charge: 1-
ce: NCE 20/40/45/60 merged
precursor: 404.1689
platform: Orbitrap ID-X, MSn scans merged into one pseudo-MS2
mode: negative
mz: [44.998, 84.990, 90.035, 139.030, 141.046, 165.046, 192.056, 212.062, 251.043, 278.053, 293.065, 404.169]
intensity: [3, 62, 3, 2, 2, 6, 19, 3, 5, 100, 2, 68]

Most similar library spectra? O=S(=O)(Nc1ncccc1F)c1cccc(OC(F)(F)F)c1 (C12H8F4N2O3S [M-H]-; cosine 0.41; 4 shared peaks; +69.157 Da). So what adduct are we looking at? [M-H]-. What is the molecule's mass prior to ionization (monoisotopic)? 405.1776. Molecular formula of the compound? C20H22F3N5O. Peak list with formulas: 192.056 C12H6N3-, 84.990 CF3O-. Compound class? Organoheterocyclic compounds > Azoles > Imidazoles. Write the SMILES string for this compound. CN1CCC(CNc2ccc3ncc(-c4cccc(OC(F)(F)F)c4)n3n2)CC1.
